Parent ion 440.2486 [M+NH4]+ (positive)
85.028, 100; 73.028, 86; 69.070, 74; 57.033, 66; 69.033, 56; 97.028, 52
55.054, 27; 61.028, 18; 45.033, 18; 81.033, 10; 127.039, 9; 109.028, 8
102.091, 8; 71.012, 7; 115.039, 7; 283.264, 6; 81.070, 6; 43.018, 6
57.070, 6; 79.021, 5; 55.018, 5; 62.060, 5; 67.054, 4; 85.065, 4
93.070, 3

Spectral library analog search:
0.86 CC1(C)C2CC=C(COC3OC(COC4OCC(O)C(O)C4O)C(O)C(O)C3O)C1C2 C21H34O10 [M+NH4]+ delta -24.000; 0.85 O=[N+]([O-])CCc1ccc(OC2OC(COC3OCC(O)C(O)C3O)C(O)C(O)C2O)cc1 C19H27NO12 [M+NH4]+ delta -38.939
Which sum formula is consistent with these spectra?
C19H34O10
Compound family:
Fatty acyl glycosides
Top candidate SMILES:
C=CC(CCCCC)OC1OC(COC2OCC(O)C(O)C2O)C(O)C(O)C1O
What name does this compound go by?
1-Octen-3-yl primeveroside
Instrument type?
Orbitrap ID-X
Collision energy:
NCE 60
